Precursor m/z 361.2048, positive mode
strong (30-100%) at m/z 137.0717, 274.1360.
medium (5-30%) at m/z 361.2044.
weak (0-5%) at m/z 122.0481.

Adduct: [M+H]+
Formula: C19H25FN4O2
Rdbe: 9
Groups: amide; tertiary amine; benzene ring; morpholine; pyrazole; aryl fluoride
Smiles: CCc1cc(C(=O)NCC(c2cccc(F)c2)N2CCOCC2)nn1C
Instrument: Bruker timsTOF Pro 2
Collision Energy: 20/40/60 eV combined
